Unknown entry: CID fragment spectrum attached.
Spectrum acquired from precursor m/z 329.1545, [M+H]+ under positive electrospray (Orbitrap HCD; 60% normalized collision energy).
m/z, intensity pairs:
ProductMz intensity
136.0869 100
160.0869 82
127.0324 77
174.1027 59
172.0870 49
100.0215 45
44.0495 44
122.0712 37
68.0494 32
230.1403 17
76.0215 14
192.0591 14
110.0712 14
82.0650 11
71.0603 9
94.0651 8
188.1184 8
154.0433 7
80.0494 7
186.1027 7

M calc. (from [M+H]+): 329.1545 - 1.0073 = 328.1472 Da
5 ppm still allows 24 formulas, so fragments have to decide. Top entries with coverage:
C16H20N6S +0.6 ppm, 100%
C13H21FN6OS -2.8 ppm, 100%
C15H25ClN4S -4.9 ppm, 89%
Tie-break: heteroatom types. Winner C16H20N6S (+0.6 ppm, RDBE 10); runner-up C13H21FN6OS needs more element kinds.
Product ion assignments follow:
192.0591 C9H10N3S+, loss of C7H11N3
174.1027 C10H12N3+, loss of C6H9N3S
172.0870 C10H10N3+, loss of C6H11N3S
160.0869 C9H10N3+, loss of C7H11N3S
136.0869 C7H10N3+, loss of C9H11N3S
127.0324 C5H7N2S+, loss of C11H14N4
122.0712 C6H8N3+, loss of C10H13N3S
68.0494 C4H6N+, loss of C12H15N5S
44.0495 C2H6N+, loss of C14H15N5S
Substructure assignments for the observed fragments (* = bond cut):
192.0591 *C1CN(c2nc(C3CC3)ns2)CC1*
160.0869 *C1CN(c2nccc(C)n2)CC1*
136.0869 *CN(C*)c1nccc(C)n1
127.0324 *c1nc(C2CC2)ns1
The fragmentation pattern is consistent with Cc1ccnc(N2CC3CN(c4nc(C5CC5)ns4)CC3C2)n1, formula C16H20N6S.
